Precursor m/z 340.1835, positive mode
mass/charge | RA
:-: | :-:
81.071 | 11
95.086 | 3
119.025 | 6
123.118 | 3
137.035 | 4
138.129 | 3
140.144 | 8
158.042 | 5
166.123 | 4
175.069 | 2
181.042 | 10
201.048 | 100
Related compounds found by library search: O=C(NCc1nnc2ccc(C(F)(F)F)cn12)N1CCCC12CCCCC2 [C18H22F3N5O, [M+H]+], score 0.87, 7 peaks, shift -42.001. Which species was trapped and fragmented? [M+H]+. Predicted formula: C17H23F2N3O2. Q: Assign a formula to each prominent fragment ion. 201.048 C8H7F2N2O2+, 181.042 C8H6FN2O2+, 158.042 C7H6F2NO+, 140.144 C9H18N+, 81.071 C6H9+. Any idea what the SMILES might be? CC1CCN(C(=O)Nc2cccc(OCC(F)F)n2)CC12CCC2. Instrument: Bruker timsTOF Pro 2. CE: 40 eV. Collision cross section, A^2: 182.7.
